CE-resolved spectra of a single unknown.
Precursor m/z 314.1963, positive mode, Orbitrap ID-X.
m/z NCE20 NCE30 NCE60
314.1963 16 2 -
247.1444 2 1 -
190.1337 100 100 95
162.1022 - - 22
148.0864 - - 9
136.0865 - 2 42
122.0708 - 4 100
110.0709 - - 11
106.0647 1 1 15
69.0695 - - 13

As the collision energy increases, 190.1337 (C11H16N3+) gives way to 122.0708 (C6H8N3+) as the dominant ion.
adduct	[M+H]+
fragments	190.1337 C11H16N3+; 162.1022 C9H12N3+; 136.0865 C7H10N3+; 122.0708 C6H8N3+; 110.0709 C5H8N3+; 69.0695 C5H9+
formula	C17H23N5O
smiles	n1cnc(C)cc1N1CCC(COc2ncnc(C)c2C)CC1
